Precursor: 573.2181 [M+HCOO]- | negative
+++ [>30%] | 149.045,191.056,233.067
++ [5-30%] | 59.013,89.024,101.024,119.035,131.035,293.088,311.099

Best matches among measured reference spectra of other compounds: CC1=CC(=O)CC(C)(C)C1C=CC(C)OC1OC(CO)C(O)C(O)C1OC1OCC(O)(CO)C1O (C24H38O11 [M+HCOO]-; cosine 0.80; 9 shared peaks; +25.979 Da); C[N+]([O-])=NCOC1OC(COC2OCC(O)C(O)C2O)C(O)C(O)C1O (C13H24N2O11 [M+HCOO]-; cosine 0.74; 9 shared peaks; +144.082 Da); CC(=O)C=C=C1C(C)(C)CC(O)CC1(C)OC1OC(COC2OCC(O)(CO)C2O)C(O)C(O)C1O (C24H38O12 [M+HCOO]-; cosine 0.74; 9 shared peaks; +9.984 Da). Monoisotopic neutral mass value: 528.2207. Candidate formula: C25H36O12. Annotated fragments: 311.099 C11H19O10-; 293.088 C11H17O9-; 233.067 C9H13O7-; 191.056 C7H11O6-; 149.045 C5H9O5-; 131.035 C5H7O4-; 101.024 C4H5O3-; 89.024 C3H5O3-. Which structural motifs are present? alcohol; glycoside; alkyne. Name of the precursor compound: Coreoside b. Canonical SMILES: C(C#CC#CC=CCO)=CCCC(CCO)OC1OC(CO)C(O)C(O)C1OC1OCC(O)C(O)C1O. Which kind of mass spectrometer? Orbitrap ID-X. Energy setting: 20% (normalized).
